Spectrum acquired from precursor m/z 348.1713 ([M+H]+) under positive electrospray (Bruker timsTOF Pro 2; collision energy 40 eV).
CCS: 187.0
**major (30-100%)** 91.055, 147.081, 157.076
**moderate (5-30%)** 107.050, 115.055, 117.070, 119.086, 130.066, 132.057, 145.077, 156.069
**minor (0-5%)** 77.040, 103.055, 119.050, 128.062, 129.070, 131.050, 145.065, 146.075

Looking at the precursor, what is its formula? C21H22N3O2+
Which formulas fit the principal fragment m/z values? 157.076 C10H9N2+, 147.081 C10H11O+, 130.066 C9H8N+, 117.070 C9H9+, 91.055 C7H7+
State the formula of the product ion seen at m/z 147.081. C10H11O+
Which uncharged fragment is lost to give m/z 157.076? C11H13NO2
Molecular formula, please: C21H21N3O2
Degrees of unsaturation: 13
Anyone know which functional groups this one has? amide; methoxy; benzene ring; imidazole
Structural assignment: COc1cccc(C2(C(=O)NCc3nccn3-c3ccccc3)CC2)c1
